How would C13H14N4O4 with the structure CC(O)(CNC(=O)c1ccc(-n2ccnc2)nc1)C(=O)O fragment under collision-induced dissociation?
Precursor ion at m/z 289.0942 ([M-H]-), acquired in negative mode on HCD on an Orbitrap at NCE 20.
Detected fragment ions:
289.093:100[C13H13N4O4-] 271.083:5[C13H11N4O3-] 243.088:26[C12H11N4O2-] 188.046:8 187.062:7[C9H7N4O-]
